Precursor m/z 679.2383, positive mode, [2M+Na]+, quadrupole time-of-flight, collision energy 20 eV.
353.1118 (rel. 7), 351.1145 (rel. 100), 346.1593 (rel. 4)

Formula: C18H20N2O2S
